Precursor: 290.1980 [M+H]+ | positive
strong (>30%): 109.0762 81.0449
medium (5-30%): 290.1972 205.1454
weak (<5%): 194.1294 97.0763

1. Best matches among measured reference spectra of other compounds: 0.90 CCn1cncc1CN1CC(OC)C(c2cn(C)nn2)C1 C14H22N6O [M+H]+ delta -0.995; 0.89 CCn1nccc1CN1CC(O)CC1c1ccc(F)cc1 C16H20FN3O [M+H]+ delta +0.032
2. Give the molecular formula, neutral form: C15H23N5O
3. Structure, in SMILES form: CCn1cc(CNC2CCOC2c2cnn(C)c2C)cn1
4. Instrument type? Bruker timsTOF Pro 2
5. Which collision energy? stepped 20/40/60 eV
6. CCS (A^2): 170.9
